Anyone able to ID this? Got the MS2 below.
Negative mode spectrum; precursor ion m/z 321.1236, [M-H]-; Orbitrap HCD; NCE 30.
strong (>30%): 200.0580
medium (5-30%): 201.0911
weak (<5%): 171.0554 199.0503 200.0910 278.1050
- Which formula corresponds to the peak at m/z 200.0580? C11H8N2O2-
- Which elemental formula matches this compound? C19H18N2O3
- What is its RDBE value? 12
- Deduced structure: Cc1ccc(C)c(OCc2ccc(C(=O)Nc3ccncc3)o2)c1
